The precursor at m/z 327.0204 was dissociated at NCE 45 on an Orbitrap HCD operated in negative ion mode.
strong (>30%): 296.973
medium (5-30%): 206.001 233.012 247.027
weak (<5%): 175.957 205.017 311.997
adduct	[M-H]-
formula	C13H13ClN2O4S
name	6-chloro-N-(2,5-dimethoxyphenyl)-3-pyridinesulfonamide
smiles	COc1ccc(OC)c(NS(=O)(=O)c2ccc(Cl)nc2)c1
